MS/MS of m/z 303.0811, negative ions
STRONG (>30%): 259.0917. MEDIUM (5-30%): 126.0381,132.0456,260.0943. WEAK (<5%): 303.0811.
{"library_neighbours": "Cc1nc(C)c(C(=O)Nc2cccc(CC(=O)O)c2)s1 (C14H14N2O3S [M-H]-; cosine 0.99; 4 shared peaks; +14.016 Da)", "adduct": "[M-H]-", "candidate_formulas": "C15H16N2O3S (+0.7 ppm), C23H12O (-1.4 ppm), C10H17ClN6OS (+3.5 ppm), C10H22FO5PS (-8.5 ppm); 60 CHNOPSFCl formulas within 10 ppm", "formula": "C15H16N2O3S", "fragments": "259.0917 C14H15N2OS-, 132.0456 C8H6NO-, 126.0381 C6H8NS-", "neutral_losses": "CO2 (carbon dioxide) to 259.0917", "groups": "carboxylic acid, amide, benzene ring, thiazole", "smiles": "CC(C)c1ncc(C(=O)Nc2cccc(CC(=O)O)c2)s1", "instrument": "Bruker timsTOF Pro 2", "collision_energy": "20/40/60 eV combined", "ccs": "176.8"}
